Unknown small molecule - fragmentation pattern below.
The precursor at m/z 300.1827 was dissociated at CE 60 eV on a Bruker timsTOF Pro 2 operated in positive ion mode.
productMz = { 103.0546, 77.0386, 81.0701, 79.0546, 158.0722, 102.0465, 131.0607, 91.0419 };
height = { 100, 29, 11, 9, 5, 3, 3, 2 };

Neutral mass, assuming [M+H]+: 300.1827 - 1.0073 = 299.1754 Da.
Considering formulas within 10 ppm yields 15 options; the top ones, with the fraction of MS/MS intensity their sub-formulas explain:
C13H22FN5O2 -1.1 ppm, 95%
C16H21N5O +2.7 ppm, 100%
C14H26N3O2P -2.8 ppm, 95%
C13H25N5OS -8.5 ppm, 95%
Result: C16H21N5O explains the most MS/MS signal at +2.7 ppm, RDBE 9.
Assign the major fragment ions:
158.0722 C9H8N3+, loss of C7H14N2O
81.0701 C6H9+, loss of C10H13N5O
79.0546 C6H7+, loss of C10H15N5O
77.0386 C6H5+, loss of C10H17N5O; phenyl
Candidate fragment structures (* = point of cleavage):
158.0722 *Cc1ncn(-c2ccccc2)n1
81.0701 *C1CCCCC1*
79.0546 *c1ccccc1
77.0386 *c1ccccc1
The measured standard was 2-{[(1-phenyl-1H-1,2,4-triazol-3-yl)methyl]amino}cyclohexane-1-carboxamide (C16H21N5O), SMILES NC(=O)C1CCCCC1NCc1ncn(-c2ccccc2)n1.
Chiral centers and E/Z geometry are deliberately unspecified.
